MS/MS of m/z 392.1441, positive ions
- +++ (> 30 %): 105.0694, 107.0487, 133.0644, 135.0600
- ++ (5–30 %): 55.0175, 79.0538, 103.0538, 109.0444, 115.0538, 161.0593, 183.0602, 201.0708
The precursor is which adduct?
[M+H-H2O]+
Monoisotopic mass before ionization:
409.1489
MolecularFormula:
C24H21F2NO3
Can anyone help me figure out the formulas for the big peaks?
201.0708 C13H10FO+; 135.0600 C9H8F+; 133.0644 C9H9O+; 115.0538 C9H7+; 109.0444 C7H6F+; 107.0487 C7H7O+; 105.0694 C8H9+; 79.0538 C6H7+
Motif-indicating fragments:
109.0444 = fluorobenzyl
Which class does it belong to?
Organoheterocyclic compounds > Lactams > Beta lactams
What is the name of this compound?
1-(4-Fluorophenyl)-3-(3-(4-fluorophenyl)-3-hydroxypropyl)-4-(4-hydroxyphenyl)azetidin-2-one
Proposed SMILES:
O=C1C(CCC(O)c2ccc(F)cc2)C(c2ccc(O)cc2)N1c1ccc(F)cc1
Instrument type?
Orbitrap ID-X
Energy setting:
NCE 60
